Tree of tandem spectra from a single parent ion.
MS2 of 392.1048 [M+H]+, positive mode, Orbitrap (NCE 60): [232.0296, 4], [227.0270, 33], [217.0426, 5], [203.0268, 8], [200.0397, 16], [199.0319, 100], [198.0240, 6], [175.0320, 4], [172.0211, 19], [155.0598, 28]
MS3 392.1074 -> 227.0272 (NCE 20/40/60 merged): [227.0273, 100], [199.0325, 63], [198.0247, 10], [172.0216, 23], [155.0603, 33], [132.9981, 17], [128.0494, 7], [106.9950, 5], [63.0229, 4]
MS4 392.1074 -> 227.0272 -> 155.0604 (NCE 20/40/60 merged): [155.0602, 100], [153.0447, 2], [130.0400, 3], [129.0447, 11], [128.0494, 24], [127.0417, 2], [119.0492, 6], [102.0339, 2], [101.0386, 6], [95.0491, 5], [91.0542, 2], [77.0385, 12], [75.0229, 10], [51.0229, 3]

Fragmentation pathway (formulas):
C21H18N3O3S+ -(C9H11NO2)-> C12H7N2OS+
formula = C21H17N3O3S
smiles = O=C(NC(Cc1ccccc1)C(=O)O)c1ccc2nc(-n3cccc3)sc2c1
